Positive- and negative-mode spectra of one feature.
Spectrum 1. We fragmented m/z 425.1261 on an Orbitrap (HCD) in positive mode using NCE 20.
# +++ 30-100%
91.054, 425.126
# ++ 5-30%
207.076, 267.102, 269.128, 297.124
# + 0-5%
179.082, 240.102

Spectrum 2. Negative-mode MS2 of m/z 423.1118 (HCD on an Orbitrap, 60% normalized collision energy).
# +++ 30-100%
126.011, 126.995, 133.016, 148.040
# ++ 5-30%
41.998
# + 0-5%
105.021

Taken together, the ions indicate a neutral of 424.1188 from 425.1261 as [M+H]+; 424.1191 from 423.1118 as [M-H]-.
{"formula": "C23H21ClN2O4", "fragments": "from the [M+H]+ precursor, 297.124 C17H17N2O3+, 269.128 C16H17N2O2+, 207.076 C10H11N2O3+, 179.082 C9H11N2O2+, 91.054 C7H7+", "smiles": "COc1cccc(C=NNC(=O)COc2ccc(Cl)cc2)c1OCc1ccccc1"}
